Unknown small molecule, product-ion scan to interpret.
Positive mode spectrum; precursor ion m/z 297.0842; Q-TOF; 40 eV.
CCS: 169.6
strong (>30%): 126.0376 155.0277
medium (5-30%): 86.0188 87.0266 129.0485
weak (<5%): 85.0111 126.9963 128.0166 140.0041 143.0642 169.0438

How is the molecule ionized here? [M+H]+. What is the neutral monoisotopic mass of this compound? 296.0766. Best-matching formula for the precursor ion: C12H17N4OS2+. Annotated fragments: 155.0277 C6H7N2OS+, 140.0041 C5H4N2OS+, 129.0485 C5H9N2S+, 126.9963 C4H3N2OS+, 126.0376 C6H8NS+. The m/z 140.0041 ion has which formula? C5H4N2OS+. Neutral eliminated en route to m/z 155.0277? C6H10N2S. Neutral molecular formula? C12H16N4OS2. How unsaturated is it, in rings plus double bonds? 7. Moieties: urea; thiazole. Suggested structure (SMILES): CCc1cnc(NC(=O)NCc2nc(C)c(C)s2)s1.
